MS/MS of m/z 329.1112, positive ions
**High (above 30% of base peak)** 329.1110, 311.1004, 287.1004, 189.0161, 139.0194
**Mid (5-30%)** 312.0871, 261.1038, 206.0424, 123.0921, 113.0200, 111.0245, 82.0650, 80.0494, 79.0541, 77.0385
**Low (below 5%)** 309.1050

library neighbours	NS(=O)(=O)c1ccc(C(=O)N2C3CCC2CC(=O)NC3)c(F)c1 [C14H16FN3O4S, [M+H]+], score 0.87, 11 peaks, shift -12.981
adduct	[M+H]+
neutral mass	328.1035
formula	C15H15F3N2O3
fragments	287.1004 C13H14F3N2O2+; 189.0161 C8H4F3O2+; 139.0194 C7H4FO2+
diagnostic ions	77.0385 = phenyl
groups	amide, lactam, benzene ring, pyrrolidine, aryl fluoride
name	9-[5-(difluoromethoxy)-2-fluorobenzoyl]-3,9-diazabicyclo[4.2.1]nonan-4-one
smiles	O=C1CC2CCC(CN1)N2C(=O)c1cc(OC(F)F)ccc1F
instrument	Bruker timsTOF Pro 2
collision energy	stepped 20/40/60 eV
ccs	169.8
